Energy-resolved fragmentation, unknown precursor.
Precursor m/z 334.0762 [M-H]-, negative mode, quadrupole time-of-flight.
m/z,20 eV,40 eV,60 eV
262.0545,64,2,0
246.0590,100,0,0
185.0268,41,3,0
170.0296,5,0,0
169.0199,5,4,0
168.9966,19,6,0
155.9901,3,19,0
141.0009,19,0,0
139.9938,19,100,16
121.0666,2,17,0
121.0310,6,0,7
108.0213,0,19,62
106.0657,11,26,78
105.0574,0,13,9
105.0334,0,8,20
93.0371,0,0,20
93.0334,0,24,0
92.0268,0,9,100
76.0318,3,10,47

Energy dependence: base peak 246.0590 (C13H12NO2S-) at low CE -> 92.0268 (C6H4O-) at high CE.
fragments: 262.0545 C13H12NO3S-; 246.0590 C13H12NO2S-; 185.0268 C8H9O3S-; 168.9966 C7H5O3S-; 141.0009 C6H5O2S-; 139.9938 C6H4O2S-; 121.0666 C8H9O-; 108.0213 C6H4O2-
formula: C16H17NO5S
name: 2-ethoxy-5-[(4-methylphenyl)sulfamoyl]benzoic acid
smiles: c1cc(C)ccc1NS(=O)(=O)c1ccc(OCC)c(C(=O)O)c1
